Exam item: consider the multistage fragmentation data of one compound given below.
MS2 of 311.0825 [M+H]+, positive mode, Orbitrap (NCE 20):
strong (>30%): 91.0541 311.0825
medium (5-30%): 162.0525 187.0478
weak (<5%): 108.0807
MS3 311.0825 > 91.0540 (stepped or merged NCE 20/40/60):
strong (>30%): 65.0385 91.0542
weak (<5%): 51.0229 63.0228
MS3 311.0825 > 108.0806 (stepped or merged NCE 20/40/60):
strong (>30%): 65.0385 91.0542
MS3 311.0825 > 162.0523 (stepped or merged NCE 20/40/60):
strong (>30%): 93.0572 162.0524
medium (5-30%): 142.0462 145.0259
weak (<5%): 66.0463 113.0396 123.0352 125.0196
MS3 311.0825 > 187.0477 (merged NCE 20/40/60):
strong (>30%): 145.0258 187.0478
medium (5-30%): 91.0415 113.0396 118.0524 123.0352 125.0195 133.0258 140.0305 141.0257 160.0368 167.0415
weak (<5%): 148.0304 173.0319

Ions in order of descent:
C15H14F3N2S+ -(C8H7F3N2S)-> C7H7+
C15H14F3N2S+ -(C8H4F3NS)-> C7H10N+
C15H14F3N2S+ -(C8H7NS)-> C7H7F3N+
Formula: C15H13F3N2S
Structural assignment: c1cc(NC(=S)NCc2ccccc2)cc(C(F)(F)F)c1
